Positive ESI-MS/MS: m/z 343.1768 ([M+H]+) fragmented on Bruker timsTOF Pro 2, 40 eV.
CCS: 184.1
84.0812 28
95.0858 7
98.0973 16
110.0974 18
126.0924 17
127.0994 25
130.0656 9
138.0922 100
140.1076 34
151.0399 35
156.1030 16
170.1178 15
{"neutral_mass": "342.1692", "candidate_formulas": "C9H24FN8O3P (+0.6 ppm), C18H22N4O3 (+1.0 ppm), C12H24F2N4O5 (-5.7 ppm), C9H27N8O2PS (-5.9 ppm), C18H22F4N2 (-7.0 ppm); 49 CHNOPSFCl formulas within 10 ppm", "formula": "C18H22N4O3", "name": "3-{1-[2-(4-phenyl-1H-1,2,3-triazol-1-yl)acetyl]piperidin-2-yl}propanoic acid", "smiles": "C1CCC(CCC(=O)O)N(C(=O)Cn2cc(-c3ccccc3)nn2)C1"}
